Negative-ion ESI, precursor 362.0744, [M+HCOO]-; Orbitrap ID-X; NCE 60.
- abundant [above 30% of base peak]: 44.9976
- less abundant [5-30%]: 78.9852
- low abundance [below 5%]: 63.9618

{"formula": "C13H19NO4S2", "fragments": "78.9852 CH3O2S-", "smiles": "Cc1cccc(CS(=O)(=O)N2CCC(S(C)(=O)=O)C2)c1"}
